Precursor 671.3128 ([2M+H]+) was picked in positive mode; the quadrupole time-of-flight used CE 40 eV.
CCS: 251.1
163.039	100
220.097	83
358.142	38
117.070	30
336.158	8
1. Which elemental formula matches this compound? C21H21NO3
2. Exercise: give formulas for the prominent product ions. 336.158 C21H22NO3+, 220.097 C12H14NO3+, 163.039 C9H7O3+, 117.070 C9H9+
3. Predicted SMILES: O=C(O)Cc1cccc(C(=O)N(C2CC2)C2CCc3ccccc32)c1
